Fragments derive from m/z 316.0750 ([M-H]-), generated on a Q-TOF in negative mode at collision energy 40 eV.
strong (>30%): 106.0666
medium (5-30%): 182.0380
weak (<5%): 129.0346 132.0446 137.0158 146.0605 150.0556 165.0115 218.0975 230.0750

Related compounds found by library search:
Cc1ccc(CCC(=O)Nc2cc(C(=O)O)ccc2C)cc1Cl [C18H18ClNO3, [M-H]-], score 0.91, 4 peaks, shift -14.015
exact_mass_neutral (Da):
317.0819
Formulas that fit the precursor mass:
C12H13F2N3O5 (-0.2 ppm), C17H16ClNO3 (+1.3 ppm), C15H12FN3O4 (+3.4 ppm), C9H21Cl2N5OS (-6.7 ppm), C10H21ClNO6P (+8.8 ppm); 62 CHNOPSFCl formulas within 10 ppm
Which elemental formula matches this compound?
C17H16ClNO3
Anyone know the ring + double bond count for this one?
10
Which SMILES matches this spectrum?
Cc1ccc(C(=O)O)cc1NC(=O)CCc1cccc(Cl)c1
